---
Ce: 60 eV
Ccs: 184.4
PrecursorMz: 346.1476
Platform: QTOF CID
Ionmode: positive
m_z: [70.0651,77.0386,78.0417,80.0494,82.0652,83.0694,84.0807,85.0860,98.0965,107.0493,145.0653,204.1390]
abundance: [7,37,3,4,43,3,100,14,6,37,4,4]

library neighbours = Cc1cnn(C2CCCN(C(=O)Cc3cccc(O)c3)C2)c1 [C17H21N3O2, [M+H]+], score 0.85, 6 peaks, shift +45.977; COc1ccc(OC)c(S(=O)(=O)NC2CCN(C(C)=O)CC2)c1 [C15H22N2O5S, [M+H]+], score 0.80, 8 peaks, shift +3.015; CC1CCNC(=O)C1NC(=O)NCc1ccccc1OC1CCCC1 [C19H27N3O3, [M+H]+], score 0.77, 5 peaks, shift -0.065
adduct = [M+H]+
formula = C19H23NO3S
name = 4-{2-[1-(benzenesulfonyl)piperidin-4-yl]ethyl}phenol
smiles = O=S(=O)(c1ccccc1)N1CCC(CCc2ccc(O)cc2)CC1
